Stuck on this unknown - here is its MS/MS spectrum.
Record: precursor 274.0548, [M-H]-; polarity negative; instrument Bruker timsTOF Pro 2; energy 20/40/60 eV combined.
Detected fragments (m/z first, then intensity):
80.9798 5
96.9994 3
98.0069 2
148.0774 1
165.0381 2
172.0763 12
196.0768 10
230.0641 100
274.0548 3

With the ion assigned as [M-H]-, the free molecule has mass 274.0548 + 1.0073 = 275.0621.
33 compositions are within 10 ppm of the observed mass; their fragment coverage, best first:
C14H13NO3S +1.7 ppm, 100%
C11H14FNO4S -2.5 ppm, 100%
C8H14N5O2PS +5.4 ppm, 100%
C7H10FN7O2S +7.3 ppm, 100%
C9H13F4NO2S +6.4 ppm, 98%
Fragment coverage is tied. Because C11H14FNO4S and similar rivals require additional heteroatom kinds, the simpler C14H13NO3S is chosen (+1.7 ppm; RDBE 9).
Proposed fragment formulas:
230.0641 C13H12NOS-, loss of carbon dioxide (CO2)
80.9798 C4HS-, loss of C10H11NO3
Answer: C14H13NO3S, c1(C(=O)Nc2cc(C(=O)O)cs2)cc(C)ccc1C
